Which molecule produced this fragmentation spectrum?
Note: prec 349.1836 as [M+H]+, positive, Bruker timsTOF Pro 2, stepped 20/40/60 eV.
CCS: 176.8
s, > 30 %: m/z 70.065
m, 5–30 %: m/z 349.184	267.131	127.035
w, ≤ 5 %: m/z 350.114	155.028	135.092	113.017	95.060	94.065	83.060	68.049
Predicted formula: C18H22F2N4O
Annotated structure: CC(CNC(=O)N1CCCC1c1cnn(C)c1)c1ccc(F)cc1F
